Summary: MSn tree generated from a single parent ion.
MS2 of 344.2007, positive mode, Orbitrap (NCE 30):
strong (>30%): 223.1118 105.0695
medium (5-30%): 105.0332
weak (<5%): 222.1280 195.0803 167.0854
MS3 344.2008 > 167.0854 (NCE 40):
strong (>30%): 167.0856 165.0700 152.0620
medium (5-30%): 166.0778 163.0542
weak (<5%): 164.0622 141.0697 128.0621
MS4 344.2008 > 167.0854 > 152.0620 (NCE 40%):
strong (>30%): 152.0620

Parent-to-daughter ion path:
C24H26NO+ -(C11H15NO)-> C13H11+ -(CH3)-> C12H8+
Q: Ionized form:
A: [M+H]+
Q: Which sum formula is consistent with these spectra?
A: C24H25NO
Q: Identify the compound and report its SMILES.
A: CC(c1ccccc1)N1CCC1C(O)(c1ccccc1)c1ccccc1
